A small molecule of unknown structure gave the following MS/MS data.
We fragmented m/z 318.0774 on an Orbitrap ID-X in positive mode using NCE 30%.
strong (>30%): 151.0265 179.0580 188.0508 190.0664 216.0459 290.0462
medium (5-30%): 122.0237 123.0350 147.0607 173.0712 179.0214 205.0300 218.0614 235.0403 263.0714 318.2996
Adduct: [M+H]+
Neutral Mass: 317.0700
Precursor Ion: C16H13FNO5+
Fragments: 290.0462 C14H9FNO5+; 218.0614 C12H9FNO2+; 216.0459 C12H7FNO2+; 179.0580 C9H9NO3+; 179.0214 C8H5NO4+; 151.0265 C7H5NO3+; 122.0237 C6H4NO2+
Neutral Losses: C2H4 (ethylene) to 290.0462
Formula: C16H12FNO5
Rdbe: 11
Groups: ester, benzene ring, furan, aryl fluoride
Smiles: CCOC(=O)c1cc(-c2ccc(Oc3ccc(F)cc3)o2)on1
